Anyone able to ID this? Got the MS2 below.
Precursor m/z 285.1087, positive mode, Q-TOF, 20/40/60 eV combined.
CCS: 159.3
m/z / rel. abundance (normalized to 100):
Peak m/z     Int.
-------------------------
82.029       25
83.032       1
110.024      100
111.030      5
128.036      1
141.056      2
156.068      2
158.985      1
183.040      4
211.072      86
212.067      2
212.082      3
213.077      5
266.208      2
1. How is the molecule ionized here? [M+H]+
2. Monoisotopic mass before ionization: 284.1008
3. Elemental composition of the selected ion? C12H17N2O6+
4. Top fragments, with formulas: 211.072 C9H11N2O4+; 110.024 C5H4NO2+; 82.029 C4H4NO+
5. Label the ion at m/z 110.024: C5H4NO2+
6. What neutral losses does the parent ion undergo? C3H6O2 (C3H6O2 (methyl acetate or propionic acid)) to 211.072
7. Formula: C12H16N2O6
8. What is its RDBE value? 6
9. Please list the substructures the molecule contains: ester, amide
10. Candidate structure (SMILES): C(=O)(NC(C(=O)OCC)C(=O)OCC)c1cc(C)no1
